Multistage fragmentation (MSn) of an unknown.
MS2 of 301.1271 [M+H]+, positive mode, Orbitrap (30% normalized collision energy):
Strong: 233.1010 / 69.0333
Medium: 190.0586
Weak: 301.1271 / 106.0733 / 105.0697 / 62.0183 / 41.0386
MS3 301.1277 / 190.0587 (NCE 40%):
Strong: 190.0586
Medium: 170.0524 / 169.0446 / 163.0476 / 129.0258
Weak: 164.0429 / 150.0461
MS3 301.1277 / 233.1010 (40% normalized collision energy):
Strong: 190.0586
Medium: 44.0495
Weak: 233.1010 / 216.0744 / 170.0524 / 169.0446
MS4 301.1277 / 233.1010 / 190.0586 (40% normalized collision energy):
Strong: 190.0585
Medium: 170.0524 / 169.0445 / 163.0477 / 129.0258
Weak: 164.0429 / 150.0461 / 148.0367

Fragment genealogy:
C13H16F3N4O+, minus C6H9NO gives C7H7F3N3+
C13H16F3N4O+, minus C4H4O gives C9H12F3N4+, minus C2H5N gives C7H7F3N3+
{"formula": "C13H15F3N4O", "smiles": "O=C(C1CC1)N1CCN(c2nccc(C(F)(F)F)n2)CC1"}
